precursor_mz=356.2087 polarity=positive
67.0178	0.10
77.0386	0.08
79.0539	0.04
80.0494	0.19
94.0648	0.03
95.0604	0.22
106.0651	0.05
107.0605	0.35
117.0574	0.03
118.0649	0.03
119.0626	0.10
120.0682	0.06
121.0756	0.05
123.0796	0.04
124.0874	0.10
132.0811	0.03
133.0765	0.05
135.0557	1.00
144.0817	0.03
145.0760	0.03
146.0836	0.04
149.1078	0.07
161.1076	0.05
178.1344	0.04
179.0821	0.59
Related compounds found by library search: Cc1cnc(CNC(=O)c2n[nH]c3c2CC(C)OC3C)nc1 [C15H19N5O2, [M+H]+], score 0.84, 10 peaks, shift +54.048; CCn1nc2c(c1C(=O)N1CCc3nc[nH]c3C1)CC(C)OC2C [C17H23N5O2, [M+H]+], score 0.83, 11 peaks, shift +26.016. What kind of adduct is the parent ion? [M+H]+. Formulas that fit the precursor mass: C14H28F3N5S (-0.9 ppm), C19H25N5O2 (+1.7 ppm), C18H29NO6 (+5.5 ppm), C19H30FNO2S (+9.3 ppm), C11H26FN7O5 (+9.8 ppm); 34 CHNOPSFCl formulas within 10 ppm. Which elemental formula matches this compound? C19H25N5O2. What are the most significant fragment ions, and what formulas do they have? 179.0821 C9H11N2O2+, 135.0557 C7H7N2O+, 124.0874 C6H10N3+, 107.0605 C6H7N2+, 95.0604 C5H7N2+. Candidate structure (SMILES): c12c(C(=O)N3CCc4c(ncn4C4CCC4)C3)n[nH]c1C(C)OC(C)C2. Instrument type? Bruker timsTOF Pro 2. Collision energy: 60 eV. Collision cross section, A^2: 196.3.
